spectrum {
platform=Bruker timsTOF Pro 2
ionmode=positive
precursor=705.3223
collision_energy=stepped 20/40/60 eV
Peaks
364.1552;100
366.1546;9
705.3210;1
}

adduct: [2M+Na]+
formula: C17H27NO4S
rdbe: 5
